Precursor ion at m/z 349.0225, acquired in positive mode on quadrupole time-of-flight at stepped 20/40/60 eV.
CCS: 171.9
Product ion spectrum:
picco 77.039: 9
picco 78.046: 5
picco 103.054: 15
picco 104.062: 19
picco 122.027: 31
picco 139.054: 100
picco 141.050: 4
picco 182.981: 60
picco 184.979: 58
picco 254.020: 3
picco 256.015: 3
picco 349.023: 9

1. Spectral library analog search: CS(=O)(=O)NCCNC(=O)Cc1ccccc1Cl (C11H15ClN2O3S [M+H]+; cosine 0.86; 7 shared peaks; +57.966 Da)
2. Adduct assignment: [M+H]+
3. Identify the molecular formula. C12H17BrN2O3S
4. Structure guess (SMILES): Cc1ccc(CC(=O)NCCNS(C)(=O)=O)cc1Br
